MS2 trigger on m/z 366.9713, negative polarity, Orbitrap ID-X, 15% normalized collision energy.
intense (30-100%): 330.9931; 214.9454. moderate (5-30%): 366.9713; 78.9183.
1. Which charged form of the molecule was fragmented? [M+Cl]-
2. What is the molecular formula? C11H13BrN2O5
3. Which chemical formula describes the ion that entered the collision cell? C11H13BrClN2O5-
4. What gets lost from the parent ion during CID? ClH (hydrogen chloride) to 330.9931
5. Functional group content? alcohol, pyrimidine
6. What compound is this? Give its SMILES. O=c1[nH]c(=O)c(C=CBr)cn1C1CC(O)C(CO)O1
7. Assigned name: Brivudine
